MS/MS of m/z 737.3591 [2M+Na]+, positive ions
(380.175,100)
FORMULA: C23H23N3O
INSTRUMENT: Bruker timsTOF Pro 2
COLLISION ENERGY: 60 eV
CCS: 267.0
